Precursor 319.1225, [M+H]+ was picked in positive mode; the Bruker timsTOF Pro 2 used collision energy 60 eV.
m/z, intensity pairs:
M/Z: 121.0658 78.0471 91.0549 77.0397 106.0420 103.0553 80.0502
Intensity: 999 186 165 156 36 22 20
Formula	C15H18N4O2S
Smiles	C1CN(Cc2ccc(OC)cc2)C1C(=O)Nc1nnc(C)s1
